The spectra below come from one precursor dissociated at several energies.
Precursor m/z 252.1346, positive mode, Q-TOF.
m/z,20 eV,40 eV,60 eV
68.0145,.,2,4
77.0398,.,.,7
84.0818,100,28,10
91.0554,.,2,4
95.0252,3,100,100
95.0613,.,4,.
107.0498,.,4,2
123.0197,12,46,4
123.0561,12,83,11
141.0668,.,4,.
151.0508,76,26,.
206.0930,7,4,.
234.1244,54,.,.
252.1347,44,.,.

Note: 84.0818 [C5H10N+] is the top peak at low CE, replaced by 95.0252 [C4H3N2O+] once the energy is high.
How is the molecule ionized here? [M+H]+
Predicted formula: C12H17N3O3
In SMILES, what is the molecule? CCOc1cnc(C(=O)N2CCCC2CO)cn1
